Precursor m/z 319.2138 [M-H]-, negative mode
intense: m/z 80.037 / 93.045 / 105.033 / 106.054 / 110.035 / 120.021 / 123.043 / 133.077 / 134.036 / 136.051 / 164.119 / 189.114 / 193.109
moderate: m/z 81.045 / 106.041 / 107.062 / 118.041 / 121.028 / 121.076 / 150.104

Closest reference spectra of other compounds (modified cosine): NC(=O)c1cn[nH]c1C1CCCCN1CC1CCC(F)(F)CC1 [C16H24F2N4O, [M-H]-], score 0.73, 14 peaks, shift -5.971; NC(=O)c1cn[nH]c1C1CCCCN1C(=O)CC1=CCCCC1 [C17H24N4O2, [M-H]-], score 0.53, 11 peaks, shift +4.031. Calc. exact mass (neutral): 320.2212. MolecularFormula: C17H28N4O2. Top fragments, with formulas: 189.114 C10H13N4-; 164.119 C9H14N3-; 136.051 C6H6N3O-; 134.036 C6H4N3O-; 120.021 C5H2N3O-; 106.054 C6H6N2-; 93.045 C5H5N2-; 80.037 C4H4N2-. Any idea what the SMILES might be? C1CC(O)(CN2CCCCC2c2[nH]ncc2C(N)=O)CCC1C. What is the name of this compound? 5-{1-[(1-hydroxy-4-methylcyclohexyl)methyl]piperidin-2-yl}-1H-pyrazole-4-carboxamide. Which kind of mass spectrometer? Bruker timsTOF Pro 2. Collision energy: 60 eV. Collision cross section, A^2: 181.5.
